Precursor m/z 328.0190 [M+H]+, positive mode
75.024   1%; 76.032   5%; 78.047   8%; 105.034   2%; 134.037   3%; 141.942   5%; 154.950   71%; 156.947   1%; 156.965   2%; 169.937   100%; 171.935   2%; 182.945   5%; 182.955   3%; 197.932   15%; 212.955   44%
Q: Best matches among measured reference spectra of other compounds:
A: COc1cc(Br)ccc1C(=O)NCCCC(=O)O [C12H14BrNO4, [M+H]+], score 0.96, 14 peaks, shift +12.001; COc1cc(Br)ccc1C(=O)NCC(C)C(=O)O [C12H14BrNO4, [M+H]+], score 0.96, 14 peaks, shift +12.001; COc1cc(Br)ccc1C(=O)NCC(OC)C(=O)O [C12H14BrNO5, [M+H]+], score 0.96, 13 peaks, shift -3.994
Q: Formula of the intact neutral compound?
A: C13H14BrNO4
Q: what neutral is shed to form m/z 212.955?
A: C5H9NO2
Q: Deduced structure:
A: COc1cc(Br)ccc1C(=O)N1CCC(C(=O)O)C1
Q: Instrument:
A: Bruker timsTOF Pro 2
Q: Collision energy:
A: 60 eV
Q: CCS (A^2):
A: 164.5
